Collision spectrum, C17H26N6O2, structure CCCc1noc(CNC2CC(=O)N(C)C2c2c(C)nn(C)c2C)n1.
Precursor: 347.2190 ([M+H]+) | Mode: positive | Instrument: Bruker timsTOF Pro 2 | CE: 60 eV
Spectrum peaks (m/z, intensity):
96.045(181) <C5H6NO+> | 97.052(106) | 97.076(74) <C5H9N2+> | 108.081(77) <C7H10N+> | 111.092(131) <C6H11N2+> | 123.092(1000) <C7H11N2+> | 125.072(236) <C6H9N2O+> | 132.069(103) <C8H8N2+> | 133.077(158) <C8H9N2+> | 134.082(97) <C8H10N2+> | 135.093(203) <C8H11N2+> | 137.108(101) <C8H13N2+> | 147.092(423) <C9H11N2+> | 149.108(128) <C9H13N2+> | 160.088(249) <C9H10N3+> | 161.094(178) | 162.103(355) <C9H12N3+> | 176.095(70) | 176.119(163) <C10H14N3+>
Ion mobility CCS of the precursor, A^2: 180.6
